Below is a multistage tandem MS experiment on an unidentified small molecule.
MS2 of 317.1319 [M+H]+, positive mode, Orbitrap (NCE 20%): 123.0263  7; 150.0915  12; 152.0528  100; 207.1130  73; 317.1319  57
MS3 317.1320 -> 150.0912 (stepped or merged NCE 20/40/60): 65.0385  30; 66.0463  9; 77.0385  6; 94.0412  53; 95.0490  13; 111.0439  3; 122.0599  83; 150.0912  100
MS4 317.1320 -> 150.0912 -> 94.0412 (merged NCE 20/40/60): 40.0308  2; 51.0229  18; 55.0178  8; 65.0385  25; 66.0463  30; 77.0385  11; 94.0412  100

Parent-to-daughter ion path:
C17H21N2O2S+ -(C8H9NOS)-> C9H12NO+ -(C3H6N)-> C6H6O+
formula: C17H20N2O2S
smiles: CCOc1ccc(NC(=O)CN2CCc3sccc3C2)cc1
name: N-(4-ethoxyphenyl)-2-{4H,5H,6H,7H-thieno[3,2-c]pyridin-5-yl}acetamide
